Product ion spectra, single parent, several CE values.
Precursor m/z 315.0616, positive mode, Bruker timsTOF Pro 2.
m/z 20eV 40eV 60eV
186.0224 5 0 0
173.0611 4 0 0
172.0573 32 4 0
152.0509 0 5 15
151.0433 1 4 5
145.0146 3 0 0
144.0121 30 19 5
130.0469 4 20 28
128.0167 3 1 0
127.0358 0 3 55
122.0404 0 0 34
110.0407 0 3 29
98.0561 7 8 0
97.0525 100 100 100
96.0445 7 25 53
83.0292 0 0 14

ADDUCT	[M+H]+
FRAGMENTS	172.0573 C8H8F2NO+; 152.0509 C8H7FNO+; 130.0469 C6H6F2N+; 122.0404 C7H5FN+; 97.0525 C5H7NO+; 96.0445 C5H6NO+
FORMULA	C13H12F2N2O3S
SMILES	Cc1cc(CS(=O)CC(=O)Nc2ccc(F)cc2F)on1
